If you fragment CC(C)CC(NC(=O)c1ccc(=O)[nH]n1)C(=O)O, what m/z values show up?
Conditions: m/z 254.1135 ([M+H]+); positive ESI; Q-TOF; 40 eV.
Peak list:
(67.029,15%) = C3H3N2+; (68.013,2%) = C3H2NO+; (69.070,4%) = C5H9+; (86.097,8%) = C5H12N+; (95.024,57%) = C4H3N2O+; (105.069,2%); (113.035,4%); (123.020,100%) = C5H3N2O2+; (140.047,3%) = C5H6N3O2+; (146.057,3%); (160.077,4%); (165.053,3%); (166.062,3%) = C7H8N3O2+; (203.083,5%)
CCS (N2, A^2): 160.8
